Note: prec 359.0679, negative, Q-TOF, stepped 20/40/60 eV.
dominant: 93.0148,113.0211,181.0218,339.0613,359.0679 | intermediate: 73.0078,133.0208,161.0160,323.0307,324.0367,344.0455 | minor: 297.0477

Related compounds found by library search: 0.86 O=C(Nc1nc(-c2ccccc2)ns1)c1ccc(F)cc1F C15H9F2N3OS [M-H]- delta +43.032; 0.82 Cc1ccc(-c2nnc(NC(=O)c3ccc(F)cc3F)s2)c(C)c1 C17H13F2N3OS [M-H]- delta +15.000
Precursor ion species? [M-H]-
Q: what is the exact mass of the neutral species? 360.0744
Formula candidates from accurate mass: C18H14F2N2O2S (+2.1 ppm), C11H19Cl2FN4O4 (-4.3 ppm), C15H18FO7P (-6.2 ppm); 140 CHNOPSFCl formulas within 10 ppm
Predicted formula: C18H14F2N2O2S
Precursor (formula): C18H13F2N2O2S-
Name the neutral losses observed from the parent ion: CH3 (a methyl radical) to 344.0455; FH (hydrogen fluoride) to 339.0613
Name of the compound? 2,4-difluoro-N-[4-(4-methoxyphenyl)-5-methyl-1,3-thiazol-2-yl]benzamide
Identify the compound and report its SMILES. COc1ccc(-c2nc(NC(=O)c3ccc(F)cc3F)sc2C)cc1
